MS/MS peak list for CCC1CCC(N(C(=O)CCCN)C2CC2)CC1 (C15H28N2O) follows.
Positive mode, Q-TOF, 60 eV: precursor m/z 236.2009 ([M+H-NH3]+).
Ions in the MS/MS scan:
- Intense, >30%: 69.070 [C5H9+] 84.045 [C4H6NO+] 126.092 [C7H12NO+]
- Moderate, 5-30%: 65.038 [C5H5+] 67.054 [C5H7+] 68.050 [C4H6N+] 81.069 [C6H9+] 86.060 [C4H8NO+] 103.052
- Faint, <5%: 77.039 [C6H5+] 80.061 [C6H8+] 115.053
CCS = 158.0
